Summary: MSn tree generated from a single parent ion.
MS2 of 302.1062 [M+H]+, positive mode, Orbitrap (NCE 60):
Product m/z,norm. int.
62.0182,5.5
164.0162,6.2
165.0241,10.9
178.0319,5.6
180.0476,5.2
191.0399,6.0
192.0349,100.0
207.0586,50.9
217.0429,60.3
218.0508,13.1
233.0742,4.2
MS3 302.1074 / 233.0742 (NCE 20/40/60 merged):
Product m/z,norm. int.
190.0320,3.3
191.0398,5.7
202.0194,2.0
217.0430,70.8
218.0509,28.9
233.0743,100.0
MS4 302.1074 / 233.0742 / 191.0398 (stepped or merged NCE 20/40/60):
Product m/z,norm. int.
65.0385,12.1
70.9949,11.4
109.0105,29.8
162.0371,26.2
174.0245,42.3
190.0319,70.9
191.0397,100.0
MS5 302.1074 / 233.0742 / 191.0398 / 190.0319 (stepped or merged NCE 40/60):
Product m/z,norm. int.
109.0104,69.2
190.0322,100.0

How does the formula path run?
C14H16N5OS+, minus C2H3N3 gives C12H13N2OS+, minus C2H4N gives C10H9NOS+, minus H gives C10H8NOS+
Q: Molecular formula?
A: C14H15N5OS
Q: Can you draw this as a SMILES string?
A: COc1ccc(C)c2sc(N3CC(n4nccn4)C3)nc12
